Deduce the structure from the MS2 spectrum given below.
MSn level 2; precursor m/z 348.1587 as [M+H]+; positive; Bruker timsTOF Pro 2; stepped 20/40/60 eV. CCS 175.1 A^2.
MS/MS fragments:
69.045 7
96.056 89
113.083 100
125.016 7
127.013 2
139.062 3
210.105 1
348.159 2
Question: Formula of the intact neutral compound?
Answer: C17H22ClN5O
Question: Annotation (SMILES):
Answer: Cn1cnc(CNC(=O)NCC2(c3cccc(Cl)c3)CCCC2)n1
Question: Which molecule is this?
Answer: 1-{[1-(3-chlorophenyl)cyclopentyl]methyl}-3-[(1-methyl-1H-1,2,4-triazol-3-yl)methyl]urea
